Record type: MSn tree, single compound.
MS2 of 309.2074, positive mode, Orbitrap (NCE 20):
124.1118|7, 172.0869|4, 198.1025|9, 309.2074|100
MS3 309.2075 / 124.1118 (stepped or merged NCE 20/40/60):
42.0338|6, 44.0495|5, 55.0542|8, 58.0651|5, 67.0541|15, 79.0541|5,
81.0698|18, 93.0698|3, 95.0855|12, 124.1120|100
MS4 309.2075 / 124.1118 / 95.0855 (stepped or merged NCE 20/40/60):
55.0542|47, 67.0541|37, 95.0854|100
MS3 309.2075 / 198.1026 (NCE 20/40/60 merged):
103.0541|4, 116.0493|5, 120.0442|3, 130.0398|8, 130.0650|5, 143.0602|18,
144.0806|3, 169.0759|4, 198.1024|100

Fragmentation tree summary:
C19H25N4+, minus C11H11N3 gives C8H14N+, minus CH3N gives C7H11+
C19H25N4+, minus C7H13N gives C12H12N3+
What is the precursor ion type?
[M+H]+
So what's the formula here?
C19H24N4
Write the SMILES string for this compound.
c1(N2CC(N3CC4CCCC4C3)C2)nnc(C)c2ccccc12
Which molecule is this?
1-methyl-4-(3-{octahydrocyclopenta[c]pyrrol-2-yl}azetidin-1-yl)phthalazine
